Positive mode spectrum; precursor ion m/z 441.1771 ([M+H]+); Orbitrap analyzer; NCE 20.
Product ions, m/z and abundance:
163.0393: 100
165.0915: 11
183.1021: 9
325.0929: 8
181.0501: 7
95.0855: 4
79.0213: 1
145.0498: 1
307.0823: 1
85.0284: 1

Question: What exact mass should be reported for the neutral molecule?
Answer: 440.1682
Question: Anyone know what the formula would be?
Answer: C21H28O10
